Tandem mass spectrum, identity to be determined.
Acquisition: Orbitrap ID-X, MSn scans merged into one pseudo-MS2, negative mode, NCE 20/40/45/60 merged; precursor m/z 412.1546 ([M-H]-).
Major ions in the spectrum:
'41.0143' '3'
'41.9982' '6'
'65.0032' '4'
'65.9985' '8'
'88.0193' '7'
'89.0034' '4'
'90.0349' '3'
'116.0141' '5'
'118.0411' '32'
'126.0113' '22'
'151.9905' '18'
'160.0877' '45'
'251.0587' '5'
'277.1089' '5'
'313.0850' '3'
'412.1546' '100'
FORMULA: C21H24ClN5O2
GROUPS: amide; benzene ring; pyridine; pyrazole; aryl chloride
SMILES: CC(C)CNC(=O)c1ccc(NC(=O)c2cnc3c(cnn3C(C)C)c2)cc1Cl
